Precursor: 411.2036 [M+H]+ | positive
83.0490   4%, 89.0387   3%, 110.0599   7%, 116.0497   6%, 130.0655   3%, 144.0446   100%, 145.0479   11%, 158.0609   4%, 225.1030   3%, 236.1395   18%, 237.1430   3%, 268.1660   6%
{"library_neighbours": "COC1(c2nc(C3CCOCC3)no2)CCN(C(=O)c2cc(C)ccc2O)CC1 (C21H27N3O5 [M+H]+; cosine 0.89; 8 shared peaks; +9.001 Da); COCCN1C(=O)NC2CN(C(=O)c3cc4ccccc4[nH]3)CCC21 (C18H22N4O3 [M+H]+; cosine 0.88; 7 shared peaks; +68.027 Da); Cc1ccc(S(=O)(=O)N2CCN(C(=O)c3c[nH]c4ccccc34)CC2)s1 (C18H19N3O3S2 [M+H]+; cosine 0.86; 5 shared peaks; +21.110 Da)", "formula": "C22H26N4O4", "smiles": "C1CC(OC)(c2nc(C3CCOCC3)no2)CCN1C(=O)c1cc2ccccc2[nH]1", "instrument": "Bruker timsTOF Pro 2", "collision_energy": "40 eV", "ccs": "188.6"}
